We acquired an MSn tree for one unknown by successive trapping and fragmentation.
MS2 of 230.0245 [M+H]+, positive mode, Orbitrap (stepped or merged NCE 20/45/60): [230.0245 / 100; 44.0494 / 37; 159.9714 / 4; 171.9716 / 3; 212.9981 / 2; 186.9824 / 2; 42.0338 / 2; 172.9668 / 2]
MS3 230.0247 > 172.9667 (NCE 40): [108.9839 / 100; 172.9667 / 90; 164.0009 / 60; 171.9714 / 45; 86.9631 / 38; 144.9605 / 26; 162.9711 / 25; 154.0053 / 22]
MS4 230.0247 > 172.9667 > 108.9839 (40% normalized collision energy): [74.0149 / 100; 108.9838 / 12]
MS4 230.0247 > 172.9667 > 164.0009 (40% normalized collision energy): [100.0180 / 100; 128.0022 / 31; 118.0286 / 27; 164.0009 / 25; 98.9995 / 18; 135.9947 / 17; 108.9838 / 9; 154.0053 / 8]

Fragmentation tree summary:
C9H10Cl2N3+ -(C3H7N)-> C6H3Cl2N2+ -(ClHN2)-> C6H2Cl+
- Suggest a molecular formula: C9H9Cl2N3
- Structural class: Halobenzenes
- Putative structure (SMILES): N1=C(Nc2c(Cl)cccc2Cl)NCC1
- Compound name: clonidine
